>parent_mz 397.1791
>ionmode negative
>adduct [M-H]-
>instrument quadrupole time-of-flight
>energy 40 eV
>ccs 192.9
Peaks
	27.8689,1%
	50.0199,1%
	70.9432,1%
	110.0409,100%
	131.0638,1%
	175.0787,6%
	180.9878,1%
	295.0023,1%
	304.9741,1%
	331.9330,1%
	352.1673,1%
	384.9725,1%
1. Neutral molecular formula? C20H23FN6O2
2. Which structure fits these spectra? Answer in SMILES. c1cc(NC(=O)NC2CCN(Cc3cc(-c4cnn(C)c4C)no3)C2)ccc1F
3. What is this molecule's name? 3-(1-{[3-(1,5-dimethyl-1H-pyrazol-4-yl)-1,2-oxazol-5-yl]methyl}pyrrolidin-3-yl)-1-(4-fluorophenyl)urea
